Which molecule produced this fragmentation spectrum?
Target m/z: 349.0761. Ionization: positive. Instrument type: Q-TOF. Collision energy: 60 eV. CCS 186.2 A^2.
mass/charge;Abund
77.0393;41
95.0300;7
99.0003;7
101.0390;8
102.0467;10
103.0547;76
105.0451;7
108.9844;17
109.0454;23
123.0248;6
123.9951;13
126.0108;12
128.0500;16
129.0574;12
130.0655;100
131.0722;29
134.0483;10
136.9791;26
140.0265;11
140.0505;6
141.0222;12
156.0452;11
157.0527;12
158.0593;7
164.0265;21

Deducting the [M+H]+ adduct from the precursor gives 349.0761 - 1.0073 = 348.0688 Da.
Mass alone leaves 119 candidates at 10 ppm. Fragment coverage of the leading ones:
C14H15ClF2N2O4 -0.1 ppm, 100%
C13H15F2N2O5P +0.5 ppm, 100%
C17H14ClFN2O3 +3.2 ppm, 100%
Explained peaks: C17H14ClFN2O3 ties C14H15ClF2N2O4. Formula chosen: C17H14ClFN2O3 (+3.2 ppm, RDBE 11).
Product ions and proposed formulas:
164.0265 C9H7ClN+, loss of C8H8FNO3
136.9791 C7H2ClO+, loss of C10H13FN2O2
130.0655 C9H8N+, loss of C8H7ClFNO3
129.0574 C9H7N+, loss of C8H8ClFNO3
128.0500 C9H6N+, loss of C8H9ClFNO3
123.9951 C6H3ClN+, loss of C11H12FNO3
109.0454 C7H6F+, loss of C10H9ClN2O3; fluorobenzyl
108.9844 C6H2Cl+, loss of C11H13FN2O3
103.0547 C8H7+, loss of C9H8ClFN2O3
The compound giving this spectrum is 4-chloro-3-[1-(2-fluorophenoxy)cyclopropaneamido]benzamide, C17H14ClFN2O3, SMILES NC(=O)c1ccc(Cl)c(NC(=O)C2(Oc3ccccc3F)CC2)c1.
